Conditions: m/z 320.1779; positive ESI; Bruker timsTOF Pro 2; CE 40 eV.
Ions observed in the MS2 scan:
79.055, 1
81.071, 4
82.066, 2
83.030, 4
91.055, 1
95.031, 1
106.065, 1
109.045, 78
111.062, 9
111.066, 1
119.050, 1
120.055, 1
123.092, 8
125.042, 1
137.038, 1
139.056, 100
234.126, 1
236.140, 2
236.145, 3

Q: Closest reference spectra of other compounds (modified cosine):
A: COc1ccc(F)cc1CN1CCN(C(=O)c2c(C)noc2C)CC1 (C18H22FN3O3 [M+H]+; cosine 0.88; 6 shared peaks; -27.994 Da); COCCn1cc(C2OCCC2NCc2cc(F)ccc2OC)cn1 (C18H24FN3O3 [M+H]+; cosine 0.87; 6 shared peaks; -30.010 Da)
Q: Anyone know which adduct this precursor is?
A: [M+H]+
Q: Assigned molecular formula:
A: C17H22FN3O2
Q: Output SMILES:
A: COc1ccc(F)cc1CNC1(c2noc(C)n2)CCCCC1
